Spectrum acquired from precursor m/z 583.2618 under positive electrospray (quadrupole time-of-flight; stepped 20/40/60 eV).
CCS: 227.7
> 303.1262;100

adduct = [2M+Na]+
formula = C13H20N4OS
